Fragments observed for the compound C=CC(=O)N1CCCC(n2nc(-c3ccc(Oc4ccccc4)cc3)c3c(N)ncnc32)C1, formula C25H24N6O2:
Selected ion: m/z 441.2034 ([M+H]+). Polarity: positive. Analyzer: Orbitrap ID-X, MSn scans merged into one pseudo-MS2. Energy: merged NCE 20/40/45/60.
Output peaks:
peak_list <- data.frame(mz = c(55.0178, 55.0542, 56.0494, 65.0386, 82.0650, 84.0443, 84.0806, 138.0913, 181.0510, 184.0745, 210.0776, 304.1197, 441.2036),
  h = c(0.41, 0.03, 0.07, 0.04, 0.02, 0.03, 0.67, 1.00, 0.05, 0.03, 0.03, 0.21, 0.23))
